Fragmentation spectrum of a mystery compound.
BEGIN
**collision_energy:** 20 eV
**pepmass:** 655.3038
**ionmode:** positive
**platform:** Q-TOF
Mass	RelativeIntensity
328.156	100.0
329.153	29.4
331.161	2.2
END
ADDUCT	[2M+H]+
NEUTRAL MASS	327.1471
PRECURSOR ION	C38H43N2O8+
FORMULA	C19H21NO4
GROUPS	carboxylic acid; amide; benzene ring; pyrrolidine; furan
SMILES	CC1(C(=O)O)CCN(C(=O)CCc2ccc(-c3ccccc3)o2)C1
NAME	3-methyl-1-[3-(5-phenylfuran-2-yl)propanoyl]pyrrolidine-3-carboxylic acid
